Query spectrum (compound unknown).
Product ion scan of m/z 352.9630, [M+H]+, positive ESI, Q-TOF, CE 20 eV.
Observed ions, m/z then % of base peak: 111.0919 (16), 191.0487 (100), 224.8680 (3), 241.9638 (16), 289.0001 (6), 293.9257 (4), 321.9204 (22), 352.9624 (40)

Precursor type [M+H]+; M(neutral) = 352.9630 - 1.0073 = 351.9557 Da.
Elemental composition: C10H13BrN2O3S2, +1.8 ppm, RDBE 5.
Assigned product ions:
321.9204 C9H9BrNO3S2+, loss of methylamine (CH5N)
293.9257 C8H9BrNO2S2+, loss of C2H5NO
191.0487 C6H11N2O3S+, loss of C4H3BrS
111.0919 C6H11N2+, loss of C4H3BrO3S2
Substructures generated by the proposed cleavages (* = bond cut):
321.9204 *C(=O)C1CCN(S(=O)(=O)c2ccc(Br)s2)C1
293.9257 *C1CCN(S(=O)(=O)c2ccc(Br)s2)C1
191.0487 *S(=O)(=O)N1CCC(C(=O)NC)C1
Confirmed: CNC(=O)C1CCN(S(=O)(=O)c2ccc(Br)s2)C1 (C10H13BrN2O3S2).
